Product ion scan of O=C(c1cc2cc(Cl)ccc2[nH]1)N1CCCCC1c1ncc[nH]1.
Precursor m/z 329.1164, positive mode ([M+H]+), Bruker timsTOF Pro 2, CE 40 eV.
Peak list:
69.0462/6.1 C3H5N2+
81.0460/2.8 C4H5N2+
83.0615/7.5 C4H7N2+
84.0819/50.7 C5H10N+
107.0613/4.5
108.0687/2.7 C6H8N2+
119.0614/2.3
123.0004/4.9
135.0926/53.8
150.0112/14.3 C8H5ClN+
152.0270/2.2 C8H7ClN+
152.1193/17.5 C8H14N3+
178.0062/100.0 C9H5ClNO+
178.0985/11.8
